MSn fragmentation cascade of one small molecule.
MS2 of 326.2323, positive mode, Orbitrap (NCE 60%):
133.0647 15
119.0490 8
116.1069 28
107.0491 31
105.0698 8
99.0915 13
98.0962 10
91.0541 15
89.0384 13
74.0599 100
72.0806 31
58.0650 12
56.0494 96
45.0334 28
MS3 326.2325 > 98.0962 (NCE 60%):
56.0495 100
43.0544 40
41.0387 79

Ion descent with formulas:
C18H32NO4+ -(C12H20O4)-> C6H12N+
1. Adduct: [M+H]+
2. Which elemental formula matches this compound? C18H31NO4
3. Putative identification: Bisoprolol
4. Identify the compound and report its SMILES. CC(C)NCC(O)COc1ccc(COCCOC(C)C)cc1
